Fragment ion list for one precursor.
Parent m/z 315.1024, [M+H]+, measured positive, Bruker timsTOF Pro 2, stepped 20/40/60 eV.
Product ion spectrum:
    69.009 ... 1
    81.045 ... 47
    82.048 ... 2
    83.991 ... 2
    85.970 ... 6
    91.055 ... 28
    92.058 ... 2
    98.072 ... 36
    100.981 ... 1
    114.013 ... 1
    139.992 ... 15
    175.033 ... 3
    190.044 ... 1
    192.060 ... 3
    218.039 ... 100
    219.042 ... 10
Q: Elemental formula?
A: C14H14N6OS
Q: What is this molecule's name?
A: 1-(5-benzyl-1,3,4-thiadiazol-2-yl)-3-[(1H-pyrazol-3-yl)methyl]urea
Q: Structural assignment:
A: O=C(NCc1cc[nH]n1)Nc1nnc(Cc2ccccc2)s1
